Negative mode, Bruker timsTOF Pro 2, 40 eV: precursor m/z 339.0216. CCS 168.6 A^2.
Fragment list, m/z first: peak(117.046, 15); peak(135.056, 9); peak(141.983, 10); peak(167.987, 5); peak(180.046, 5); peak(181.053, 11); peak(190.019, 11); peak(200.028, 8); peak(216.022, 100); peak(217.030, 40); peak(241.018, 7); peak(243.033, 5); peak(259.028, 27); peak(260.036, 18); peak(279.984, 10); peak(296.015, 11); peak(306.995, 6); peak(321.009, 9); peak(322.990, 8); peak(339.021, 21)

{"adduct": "[M-H]-", "neutral_mass": "340.0285", "precursor_ion": "C14H12ClN2O4S-", "fragments": "321.009 C14H10ClN2O3S-; 296.015 C13H11ClNO3S-; 279.984 C12H7ClNO3S-; 135.056 C7H7N2O-; 117.046 C7H5N2-", "neutral_losses": "H2O (water) to 321.009; CHNO (isocyanic acid) to 296.015", "formula": "C14H13ClN2O4S", "rdbe": "9", "groups": "amide, methoxy, aniline nitrogen, sulfonamide, benzene ring, aryl chloride", "smiles": "COc1ccc(Cl)cc1S(=O)(=O)Nc1ccccc1C(N)=O"}
